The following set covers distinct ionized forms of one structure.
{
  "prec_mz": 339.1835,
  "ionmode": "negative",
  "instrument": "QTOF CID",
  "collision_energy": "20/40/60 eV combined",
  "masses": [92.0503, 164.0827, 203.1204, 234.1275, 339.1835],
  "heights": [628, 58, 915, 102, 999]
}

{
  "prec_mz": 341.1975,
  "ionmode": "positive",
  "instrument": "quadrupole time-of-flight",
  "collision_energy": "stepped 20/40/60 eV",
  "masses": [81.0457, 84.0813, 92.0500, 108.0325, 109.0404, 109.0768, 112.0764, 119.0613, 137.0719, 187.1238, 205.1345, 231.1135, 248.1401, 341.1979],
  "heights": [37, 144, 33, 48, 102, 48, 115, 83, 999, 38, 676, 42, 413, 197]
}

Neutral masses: 340.1908 from 339.1835 as [M-H]-; 340.1902 from 341.1975 as [M+H]+.
Formula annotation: C19H24N4O2
Fragment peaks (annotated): from the [M-H]- precursor, 203.1204 C12H15N2O-, 164.0827 C8H10N3O-, 92.0503 C6H6N-
Canonical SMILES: c1ccc(NC(=O)C2CCCN(C(=O)c3cn[nH]c3CCC)C2)cc1
